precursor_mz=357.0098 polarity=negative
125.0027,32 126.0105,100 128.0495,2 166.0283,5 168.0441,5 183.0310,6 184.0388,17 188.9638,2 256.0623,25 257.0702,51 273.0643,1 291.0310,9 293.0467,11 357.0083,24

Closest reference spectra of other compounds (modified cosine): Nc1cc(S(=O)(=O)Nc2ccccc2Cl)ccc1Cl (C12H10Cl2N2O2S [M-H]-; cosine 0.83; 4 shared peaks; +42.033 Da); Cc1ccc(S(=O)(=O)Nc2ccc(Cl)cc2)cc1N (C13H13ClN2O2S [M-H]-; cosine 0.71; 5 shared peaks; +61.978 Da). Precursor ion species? [M-H]-. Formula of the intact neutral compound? C17H11ClN2O3S. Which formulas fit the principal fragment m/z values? 168.0441 C11H6NO-. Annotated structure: O=C1Nc2cccc3cc(S(=O)(=O)Nc4ccccc4Cl)cc1c23. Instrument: Orbitrap ID-X. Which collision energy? NCE 45.
